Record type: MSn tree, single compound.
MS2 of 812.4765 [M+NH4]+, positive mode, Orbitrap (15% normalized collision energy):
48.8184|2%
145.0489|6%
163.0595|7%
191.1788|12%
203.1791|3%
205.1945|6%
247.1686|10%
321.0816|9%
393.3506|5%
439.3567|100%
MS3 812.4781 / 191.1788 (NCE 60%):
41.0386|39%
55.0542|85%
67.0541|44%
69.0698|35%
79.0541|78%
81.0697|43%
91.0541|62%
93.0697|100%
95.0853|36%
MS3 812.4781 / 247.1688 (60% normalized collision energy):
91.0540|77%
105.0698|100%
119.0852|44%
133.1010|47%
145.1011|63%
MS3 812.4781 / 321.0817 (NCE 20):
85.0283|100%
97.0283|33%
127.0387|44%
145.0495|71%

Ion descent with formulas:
C42H70NO14+, minus C28H47NO14 gives C14H23+
C42H70NO14+, minus C26H47NO12 gives C16H23O2+
C42H70NO14+, minus C30H53NO4 gives C12H17O10+
Formula: C42H66O14
Np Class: Terpenoids / Triterpenoids
Name: Zingibroside R1
Smiles: CC1(C)CCC2(C(=O)O)CCC3(C)C(=CCC4C5(C)CCC(OC6OC(C(=O)O)C(O)C(O)C6OC6OC(CO)C(O)C(O)C6O)C(C)(C)C5CCC43C)C2C1
